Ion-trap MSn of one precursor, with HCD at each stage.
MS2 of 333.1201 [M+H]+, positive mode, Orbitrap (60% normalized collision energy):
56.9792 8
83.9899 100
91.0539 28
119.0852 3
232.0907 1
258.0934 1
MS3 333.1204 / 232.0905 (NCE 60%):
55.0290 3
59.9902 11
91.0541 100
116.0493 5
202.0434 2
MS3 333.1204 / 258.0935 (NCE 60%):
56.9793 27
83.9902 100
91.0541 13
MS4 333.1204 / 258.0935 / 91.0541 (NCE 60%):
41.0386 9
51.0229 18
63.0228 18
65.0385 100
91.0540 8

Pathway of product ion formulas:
C16H21N4S2+, minus C3H7S gives C13H14N4S+, minus C6H7N4S gives C7H7+
1. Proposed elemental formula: C16H20N4S2
2. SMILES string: CCCSCc1nnc2sc(C(CC)c3ccccc3)nn12
